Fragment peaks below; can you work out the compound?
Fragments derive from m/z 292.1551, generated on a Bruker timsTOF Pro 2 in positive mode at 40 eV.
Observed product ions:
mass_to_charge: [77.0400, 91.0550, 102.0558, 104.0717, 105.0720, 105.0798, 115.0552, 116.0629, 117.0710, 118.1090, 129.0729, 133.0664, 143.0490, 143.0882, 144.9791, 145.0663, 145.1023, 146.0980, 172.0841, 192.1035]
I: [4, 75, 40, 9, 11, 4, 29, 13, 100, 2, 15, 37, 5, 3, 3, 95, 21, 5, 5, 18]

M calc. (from [M+H]+): 292.1551 - 1.0073 = 291.1478 Da
Q: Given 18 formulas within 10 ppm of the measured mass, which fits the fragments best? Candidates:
C17H17N5 -2.0 ppm, 73%
C16H21NO4 +2.6 ppm, 94%
C14H18FN5O -5.9 ppm, 88%
C16H22ClN3 -8.2 ppm, 80%
Only C16H21NO4 explains m/z 102.0558, assigning it to C4H8NO2+; C14H18FN5O does not.
Fragments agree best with C16H21NO4, which has 7 rings plus double bonds and a +2.6 ppm error.
Can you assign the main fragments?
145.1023 C11H13+, loss of C5H9NO4
145.0663 C10H9O+, loss of C6H13NO3
133.0664 C9H9O+, loss of C7H13NO3
117.0710 C9H9+, loss of C7H13NO4
115.0552 C9H7+, loss of C7H15NO4
102.0558 C4H8NO2+, loss of C12H14O2
91.0550 C7H7+, loss of C9H15NO4; benzyl/tropylium
Fragment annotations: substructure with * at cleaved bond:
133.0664 *CCOC(*)c1ccccc1
102.0558 *N(CC)CC(=O)O
91.0550 *C(*)c1ccccc1
Best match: CCN(CC(=O)O)C(=O)C1CCCOC1c1ccccc1 [C16H21NO4]
